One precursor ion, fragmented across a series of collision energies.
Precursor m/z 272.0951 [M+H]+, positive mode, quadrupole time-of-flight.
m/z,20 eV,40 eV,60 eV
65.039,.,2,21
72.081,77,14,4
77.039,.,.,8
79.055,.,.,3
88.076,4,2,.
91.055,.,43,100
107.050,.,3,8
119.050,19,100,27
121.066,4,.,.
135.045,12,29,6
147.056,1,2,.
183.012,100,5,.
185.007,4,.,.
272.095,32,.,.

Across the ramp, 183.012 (C8H7O3S+) is the base peak at the low end and 91.055 (C7H7+) at the high end.
Assigned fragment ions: 183.012 C8H7O3S+, 119.050 C8H7O+, 91.055 C7H7+, 72.081 C4H10N+, 65.039 C5H5+. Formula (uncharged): C12H17NO4S. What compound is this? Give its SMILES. CCN(CCO)S(=O)(=O)c1ccc2c(c1)CCO2.
